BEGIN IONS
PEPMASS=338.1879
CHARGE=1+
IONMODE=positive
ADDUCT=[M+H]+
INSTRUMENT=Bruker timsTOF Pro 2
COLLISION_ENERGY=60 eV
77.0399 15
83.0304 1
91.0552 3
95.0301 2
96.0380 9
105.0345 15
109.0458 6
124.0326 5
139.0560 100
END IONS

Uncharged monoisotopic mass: 337.1802. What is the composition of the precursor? C17H25FN3O3+. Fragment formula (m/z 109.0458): C7H6F+. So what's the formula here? C17H24FN3O3. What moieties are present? amide, methoxy, tertiary amine, benzene ring, piperidine, aryl fluoride. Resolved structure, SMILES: COc1ccc(CN(C)CC(=O)N2CCC(C(N)=O)CC2)cc1F.
